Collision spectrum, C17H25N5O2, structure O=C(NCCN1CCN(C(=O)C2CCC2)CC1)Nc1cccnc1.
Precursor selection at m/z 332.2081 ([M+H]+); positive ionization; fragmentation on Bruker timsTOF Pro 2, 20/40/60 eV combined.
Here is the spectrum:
ABUNDANT (over 30%): 121.040 / 212.176
LESS ABUNDANT (5 to 30%): 98.060 / 113.108 / 126.092 / 164.082 / 195.149 / 332.208
